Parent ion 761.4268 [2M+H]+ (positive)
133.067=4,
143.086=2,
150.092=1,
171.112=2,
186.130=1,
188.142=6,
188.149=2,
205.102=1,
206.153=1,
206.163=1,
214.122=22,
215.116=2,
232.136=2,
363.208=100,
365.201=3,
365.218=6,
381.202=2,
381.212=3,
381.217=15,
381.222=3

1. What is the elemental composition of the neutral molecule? C23H28N2O3
2. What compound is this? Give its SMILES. Cc1cccc(CC2(O)CCN(C(=O)NCC3COc4ccccc43)CC2)c1
3. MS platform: Bruker timsTOF Pro 2
4. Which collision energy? 40 eV
5. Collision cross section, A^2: 279.8
